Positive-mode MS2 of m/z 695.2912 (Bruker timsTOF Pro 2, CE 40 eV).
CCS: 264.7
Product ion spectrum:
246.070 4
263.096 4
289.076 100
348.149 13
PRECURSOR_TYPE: [2M+H]+. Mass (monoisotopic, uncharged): 347.1416. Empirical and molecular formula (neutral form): C16H21N5O2S. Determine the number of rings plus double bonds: 9. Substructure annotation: amide; imide; urea; thioether; benzene ring. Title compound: 1-(2-{[4-(2,4-dimethylphenyl)-4H-1,2,4-triazol-3-yl]sulfanyl}acetyl)-3-propylurea. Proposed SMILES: CCCNC(=O)NC(=O)CSc1nncn1-c1ccc(C)cc1C.
